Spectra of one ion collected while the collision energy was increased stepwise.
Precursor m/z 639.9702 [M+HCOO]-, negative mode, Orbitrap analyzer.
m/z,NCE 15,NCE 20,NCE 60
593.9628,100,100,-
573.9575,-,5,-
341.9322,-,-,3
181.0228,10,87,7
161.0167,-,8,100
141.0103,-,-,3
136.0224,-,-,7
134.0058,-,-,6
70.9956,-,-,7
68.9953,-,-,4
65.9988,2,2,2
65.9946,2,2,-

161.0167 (C5H3F2N2O2-) becomes the base peak at high energy, while 593.9628 (C20H13Cl3F6N3O3S-) holds that role at low energy.
1. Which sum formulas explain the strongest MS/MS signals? 593.9628 C20H13Cl3F6N3O3S-, 181.0228 C5H4F3N2O2-, 161.0167 C5H3F2N2O2-
2. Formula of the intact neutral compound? C20H14Cl3F6N3O3S
3. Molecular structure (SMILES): Cc1cc(C2=NOC(c3cc(Cl)c(Cl)c(Cl)c3)(C(F)(F)F)C2)sc1C(=O)NCC(=O)NCC(F)(F)F
4. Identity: Lotilaner
